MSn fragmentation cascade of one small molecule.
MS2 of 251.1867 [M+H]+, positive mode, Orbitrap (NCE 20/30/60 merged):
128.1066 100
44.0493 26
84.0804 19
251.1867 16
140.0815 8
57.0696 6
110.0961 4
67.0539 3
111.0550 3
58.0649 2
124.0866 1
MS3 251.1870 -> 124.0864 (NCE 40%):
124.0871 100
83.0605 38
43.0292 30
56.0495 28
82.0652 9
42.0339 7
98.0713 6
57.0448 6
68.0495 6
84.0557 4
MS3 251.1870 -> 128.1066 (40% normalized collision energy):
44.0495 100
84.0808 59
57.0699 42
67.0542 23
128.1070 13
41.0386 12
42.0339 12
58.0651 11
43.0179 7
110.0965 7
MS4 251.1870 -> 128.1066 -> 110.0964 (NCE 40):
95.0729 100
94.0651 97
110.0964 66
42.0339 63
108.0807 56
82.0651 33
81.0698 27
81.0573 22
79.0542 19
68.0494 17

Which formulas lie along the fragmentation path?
C13H23N4O+ -(C7H13NO)-> C6H10N3+
C13H23N4O+ -(C6H9N3)-> C7H14NO+ -(H2O)-> C7H12N+
1. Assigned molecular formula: C13H22N4O
2. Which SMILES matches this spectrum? CC1CN(Cc2nnc(C3CC3)n2C)CCC1O
